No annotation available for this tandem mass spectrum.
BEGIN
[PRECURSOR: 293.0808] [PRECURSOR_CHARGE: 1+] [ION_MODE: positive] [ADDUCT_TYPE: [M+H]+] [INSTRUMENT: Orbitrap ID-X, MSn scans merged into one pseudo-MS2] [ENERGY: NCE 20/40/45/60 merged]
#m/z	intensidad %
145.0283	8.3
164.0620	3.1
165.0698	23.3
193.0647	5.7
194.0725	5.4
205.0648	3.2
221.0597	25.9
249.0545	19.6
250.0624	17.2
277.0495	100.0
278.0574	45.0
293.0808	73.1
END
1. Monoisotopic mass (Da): 292.0736
2. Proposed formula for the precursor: C18H13O4+
3. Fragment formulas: 278.0574 C17H10O4+, 277.0495 C17H9O4+, 249.0545 C16H9O3+
4. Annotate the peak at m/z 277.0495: C17H9O4+
5. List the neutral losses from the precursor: CH3 (a methyl radical) to 278.0574
6. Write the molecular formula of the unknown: C18H12O4
7. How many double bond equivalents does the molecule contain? 13
8. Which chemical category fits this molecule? Flavonoids
9. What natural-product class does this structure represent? Shikimates and Phenylpropanoids > Flavonoids > Flavonols
10. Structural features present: methoxy; benzene ring; furan
11. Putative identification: Karanjin
12. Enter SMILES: COc1c(-c2ccccc2)oc2c(ccc3occc32)c1=O
13. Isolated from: Pongamia pinnata, Lonchocarpus heptaphyllus, among others
